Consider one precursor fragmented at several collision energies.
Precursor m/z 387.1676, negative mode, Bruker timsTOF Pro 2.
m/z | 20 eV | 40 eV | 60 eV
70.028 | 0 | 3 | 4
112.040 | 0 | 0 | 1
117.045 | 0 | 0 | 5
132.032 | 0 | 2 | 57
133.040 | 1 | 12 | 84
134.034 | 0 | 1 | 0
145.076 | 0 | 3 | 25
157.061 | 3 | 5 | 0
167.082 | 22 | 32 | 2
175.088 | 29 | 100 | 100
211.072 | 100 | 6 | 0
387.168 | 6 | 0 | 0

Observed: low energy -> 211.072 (C9H11N2O4-) base peak; high energy -> 175.088 (C10H11N2O-) base peak.
Adduct	[M-H]-
Formula	C19H24N4O5
Smiles	CCCn1c(=O)n(CCC(=O)N2CCNC(=O)C2CC(=O)O)c2ccccc21
